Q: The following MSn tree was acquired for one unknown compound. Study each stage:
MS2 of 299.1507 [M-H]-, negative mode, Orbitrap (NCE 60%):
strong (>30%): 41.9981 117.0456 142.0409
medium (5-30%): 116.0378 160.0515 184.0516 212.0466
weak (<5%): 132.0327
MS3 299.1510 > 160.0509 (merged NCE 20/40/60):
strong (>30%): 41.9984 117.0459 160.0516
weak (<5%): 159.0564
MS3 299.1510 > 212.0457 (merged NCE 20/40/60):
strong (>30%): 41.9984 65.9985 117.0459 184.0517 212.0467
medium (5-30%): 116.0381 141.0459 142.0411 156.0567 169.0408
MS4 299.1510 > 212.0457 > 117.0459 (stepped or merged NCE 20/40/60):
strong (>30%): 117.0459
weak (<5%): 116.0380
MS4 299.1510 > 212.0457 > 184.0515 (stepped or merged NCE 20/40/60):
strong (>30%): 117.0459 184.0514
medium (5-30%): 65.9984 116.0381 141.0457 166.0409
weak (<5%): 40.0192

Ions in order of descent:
C16H19N4O2- -(C8H13NO)-> C8H6N3O-
C16H19N4O2- -(C5H13N)-> C11H6N3O2- -(C4HNO2)-> C7H5N2-
C16H19N4O2- -(C5H13N)-> C11H6N3O2- -(CO)-> C10H6N3O-
- What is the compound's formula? C16H20N4O2
- Annotated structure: CC(C)CC1C(=O)NCCN1C(=O)c1cc2cnccc2[nH]1
